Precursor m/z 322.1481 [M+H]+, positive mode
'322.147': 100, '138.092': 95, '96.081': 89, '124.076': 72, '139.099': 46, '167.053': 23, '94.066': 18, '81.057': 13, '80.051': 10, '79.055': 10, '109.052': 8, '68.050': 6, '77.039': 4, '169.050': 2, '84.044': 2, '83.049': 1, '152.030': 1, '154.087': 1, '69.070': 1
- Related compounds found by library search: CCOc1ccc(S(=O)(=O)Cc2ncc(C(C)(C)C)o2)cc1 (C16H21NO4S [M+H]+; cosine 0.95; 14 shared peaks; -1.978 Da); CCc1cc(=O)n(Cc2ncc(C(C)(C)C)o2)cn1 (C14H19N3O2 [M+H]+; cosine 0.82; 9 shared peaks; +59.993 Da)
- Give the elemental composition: C17H23NO3S
- Top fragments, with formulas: 167.053 C9H11OS+; 139.099 C8H13NO+; 138.092 C8H12NO+; 124.076 C7H10NO+; 96.081 C6H10N+
- Sum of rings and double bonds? 7
- Which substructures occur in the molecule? sulfone; benzene ring
- In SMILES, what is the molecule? CC(C)c1ccc(S(=O)(=O)Cc2ncc(C(C)(C)C)o2)cc1
- MS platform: Bruker timsTOF Pro 2
- Collision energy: 20/40/60 eV combined
- CCS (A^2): 184.2
